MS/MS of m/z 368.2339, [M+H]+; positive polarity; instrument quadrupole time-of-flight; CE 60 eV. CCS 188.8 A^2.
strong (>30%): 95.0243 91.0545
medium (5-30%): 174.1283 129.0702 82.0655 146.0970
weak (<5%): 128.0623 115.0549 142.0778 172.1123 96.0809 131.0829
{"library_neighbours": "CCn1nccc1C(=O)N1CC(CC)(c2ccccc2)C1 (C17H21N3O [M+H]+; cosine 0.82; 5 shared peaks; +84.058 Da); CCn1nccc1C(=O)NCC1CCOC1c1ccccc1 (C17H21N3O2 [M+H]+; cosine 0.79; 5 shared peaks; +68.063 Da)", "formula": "C22H29N3O2", "fragments": "174.1283 C12H16N+; 95.0243 C4H3N2O+; 91.0545 C7H7+", "groups": "amide, alcohol, benzene ring, piperidine, pyrazole", "smiles": "O=C(c1ccn(C2CCCCC2)n1)N1CCCC(CO)(c2ccccc2)C1", "name": "[1-(1-cyclohexyl-1H-pyrazole-3-carbonyl)-3-phenylpiperidin-3-yl]methanol"}
